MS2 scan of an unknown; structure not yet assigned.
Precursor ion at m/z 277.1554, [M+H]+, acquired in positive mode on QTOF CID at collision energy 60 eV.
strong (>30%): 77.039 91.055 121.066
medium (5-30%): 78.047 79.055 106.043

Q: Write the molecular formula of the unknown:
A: C15H20N2O3
Q: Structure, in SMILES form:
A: C(=O)(NCc1cccc(OC)c1)NC1CC2CCC1O2
